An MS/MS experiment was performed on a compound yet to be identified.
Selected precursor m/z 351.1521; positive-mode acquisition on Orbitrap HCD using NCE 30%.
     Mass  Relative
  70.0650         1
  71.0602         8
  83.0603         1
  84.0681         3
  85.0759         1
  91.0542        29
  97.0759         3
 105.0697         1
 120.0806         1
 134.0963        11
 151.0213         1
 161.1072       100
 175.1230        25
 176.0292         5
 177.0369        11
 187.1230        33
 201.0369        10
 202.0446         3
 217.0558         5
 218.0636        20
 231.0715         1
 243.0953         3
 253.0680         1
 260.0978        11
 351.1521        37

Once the [M+H]+ adduct is accounted for, M = 351.1521 - 1.0073 = 350.1448 Da.
formula_candidates=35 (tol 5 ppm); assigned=C21H22N2OS; error=-1.3 ppm; rdbe=12
Fragment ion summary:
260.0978 C14H16N2OS+, loss of C7H7
218.0636 C12H12NOS+, loss of C9H11N
177.0369 C10H9OS+, loss of C11H14N2
175.1230 C11H15N2+, loss of C10H8OS
161.1072 C10H13N2+, loss of C11H10OS
134.0963 C9H12N+, loss of C12H11NOS
91.0542 C7H7+, loss of C14H16N2OS; benzyl/tropylium
For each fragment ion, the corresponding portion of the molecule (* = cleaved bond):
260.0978 *N1CCN(c2csc3ccc(C)cc3c2=O)CC1
177.0369 *c1csc2ccc(C)cc2c1=O
175.1230 *N1CCN(Cc2ccccc2)CC1
91.0542 *Cc1ccccc1
Best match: 3-(4-benzylpiperazin-1-yl)-6-methyl-4H-thiochromen-4-one (C21H22N2OS), SMILES c1cc2scc(N3CCN(Cc4ccccc4)CC3)c(=O)c2cc1C
